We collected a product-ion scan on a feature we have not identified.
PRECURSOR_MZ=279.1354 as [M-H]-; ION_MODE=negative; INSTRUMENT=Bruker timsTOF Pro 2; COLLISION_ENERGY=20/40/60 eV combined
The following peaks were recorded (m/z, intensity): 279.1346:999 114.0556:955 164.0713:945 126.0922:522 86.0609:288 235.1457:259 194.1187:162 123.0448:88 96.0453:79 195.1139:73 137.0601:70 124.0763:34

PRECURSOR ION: C14H19N2O4-
FORMULA: C14H20N2O4
GROUPS: carboxylic acid; amide
SMILES: Cc1noc(C)c1CC(C)C(=O)N(CC(=O)O)C1CC1
